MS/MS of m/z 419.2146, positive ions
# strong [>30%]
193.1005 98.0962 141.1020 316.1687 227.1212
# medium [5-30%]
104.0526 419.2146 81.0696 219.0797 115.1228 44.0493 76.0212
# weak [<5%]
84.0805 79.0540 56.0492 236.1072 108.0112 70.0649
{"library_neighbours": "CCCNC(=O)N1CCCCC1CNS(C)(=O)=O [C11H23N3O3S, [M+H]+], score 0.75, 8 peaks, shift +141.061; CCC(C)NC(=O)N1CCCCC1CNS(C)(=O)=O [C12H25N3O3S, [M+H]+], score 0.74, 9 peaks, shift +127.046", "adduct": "[M+H]+", "formula": "C18H34N4O3S2", "fragments": "316.1687 C14H26N3O3S+, 227.1212 C11H19N2OS+, 193.1005 C7H17N2O2S+, 141.1020 C7H13N2O+, 98.0962 C6H12N+", "diagnostic_ions": "84.0805 = tetrahydropyridinium (piperidine type)", "rdbe": "4", "smiles": "O=C(NCC1(N2CCSCC2)CCCC1)N1CCCCC1CNS(C)(=O)=O", "instrument": "Orbitrap ID-X", "collision_energy": "merged NCE 20/30/60"}
